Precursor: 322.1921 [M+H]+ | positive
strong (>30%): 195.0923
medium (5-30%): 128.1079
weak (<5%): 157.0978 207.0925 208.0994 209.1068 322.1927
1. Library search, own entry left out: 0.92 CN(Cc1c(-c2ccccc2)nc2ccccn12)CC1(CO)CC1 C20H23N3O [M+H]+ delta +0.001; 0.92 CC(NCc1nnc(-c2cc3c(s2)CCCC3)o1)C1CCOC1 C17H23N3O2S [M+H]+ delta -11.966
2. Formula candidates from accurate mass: C17H24FN3O2 (-1.3 ppm), C20H23N3O (+2.2 ppm), C19H28ClNO (-3.5 ppm), C14H25F2N3O3 (-4.9 ppm), C15H23F4N3 (+6.3 ppm); 17 CHNOPSFCl formulas within 10 ppm
3. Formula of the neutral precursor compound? C20H23N3O
4. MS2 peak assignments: 208.0994 C14H12N2+, 207.0925 C14H11N2+, 195.0923 C13H11N2+, 128.1079 C7H14NO+
5. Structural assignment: c1cccc2nc(-c3ccccc3)c(CN(C)CC3CC(O)C3)n12
6. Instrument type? Bruker timsTOF Pro 2
7. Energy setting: 40 eV
8. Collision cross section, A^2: 178.2
